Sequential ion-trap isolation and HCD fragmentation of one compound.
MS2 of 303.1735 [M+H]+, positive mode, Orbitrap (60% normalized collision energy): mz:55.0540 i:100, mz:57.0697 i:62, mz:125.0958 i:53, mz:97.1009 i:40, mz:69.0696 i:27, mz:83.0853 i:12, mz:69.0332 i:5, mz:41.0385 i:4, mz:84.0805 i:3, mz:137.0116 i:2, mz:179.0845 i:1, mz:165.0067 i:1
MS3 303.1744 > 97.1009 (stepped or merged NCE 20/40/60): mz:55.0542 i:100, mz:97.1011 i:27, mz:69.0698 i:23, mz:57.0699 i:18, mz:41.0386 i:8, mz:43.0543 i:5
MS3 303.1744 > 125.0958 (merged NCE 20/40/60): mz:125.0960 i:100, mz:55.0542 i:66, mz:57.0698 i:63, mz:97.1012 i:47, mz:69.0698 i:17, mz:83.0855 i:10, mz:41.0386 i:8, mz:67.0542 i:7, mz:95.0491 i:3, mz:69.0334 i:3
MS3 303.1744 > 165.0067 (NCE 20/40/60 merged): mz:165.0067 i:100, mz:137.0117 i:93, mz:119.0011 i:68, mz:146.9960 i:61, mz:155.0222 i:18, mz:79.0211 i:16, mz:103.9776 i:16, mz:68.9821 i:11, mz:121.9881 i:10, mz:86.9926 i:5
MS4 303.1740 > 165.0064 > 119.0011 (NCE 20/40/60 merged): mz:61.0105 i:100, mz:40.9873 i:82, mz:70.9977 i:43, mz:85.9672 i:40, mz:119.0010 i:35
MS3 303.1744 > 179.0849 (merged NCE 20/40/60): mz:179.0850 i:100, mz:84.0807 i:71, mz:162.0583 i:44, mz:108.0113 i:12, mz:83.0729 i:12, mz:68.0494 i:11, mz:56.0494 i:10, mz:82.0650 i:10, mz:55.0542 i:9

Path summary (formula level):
C14H27N2O3S+ -(C7H14N2O3S)-> C7H13+
C14H27N2O3S+ -(C6H14N2O2S)-> C8H13O+
C14H27N2O3S+ -(C8H12O)-> C6H15N2O2S+
Formula: C14H26N2O3S
Smiles: CC1(C)C(C(=O)NCC2CCN(S(C)(=O)=O)C2)C1(C)C
